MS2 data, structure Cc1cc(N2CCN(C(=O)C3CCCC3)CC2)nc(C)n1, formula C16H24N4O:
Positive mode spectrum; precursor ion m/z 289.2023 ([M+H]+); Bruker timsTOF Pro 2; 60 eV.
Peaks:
82.065 / 0.080 "C5H8N+", 83.061 / 0.252 "C4H7N2+", 92.050 / 0.072 "C6H6N+", 95.051 / 0.289 "C6H7O+", 107.061 / 0.094 "C6H7N2+", 108.069 / 0.342 "C6H8N2+",
109.077 / 0.525 "C6H9N2+", 122.085 / 0.358 "C7H10N2+", 123.080 / 0.067 "C8H11O+", 123.092 / 0.403 "C7H11N2+", 124.088 / 0.290 "C6H10N3+", 136.088 / 0.269 "C7H10N3+",
137.096 / 0.108 "C9H13O+", 150.103 / 1.000 "C8H12N3+", 166.124 / 0.301 "C10H16NO+", 193.146 / 0.074 "C10H17N4+"
CCS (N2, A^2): 176.2
